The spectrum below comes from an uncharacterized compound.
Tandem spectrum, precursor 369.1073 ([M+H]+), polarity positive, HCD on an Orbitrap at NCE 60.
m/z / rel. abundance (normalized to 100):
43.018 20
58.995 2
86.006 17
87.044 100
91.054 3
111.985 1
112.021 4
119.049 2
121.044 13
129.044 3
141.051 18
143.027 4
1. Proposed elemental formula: C17H18F2N2O3S
2. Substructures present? amide, benzene ring, thiazole, aryl fluoride
3. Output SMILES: CC(c1cc(F)ccc1F)N(C)C(=O)c1cnc(C2(C)OCCO2)s1
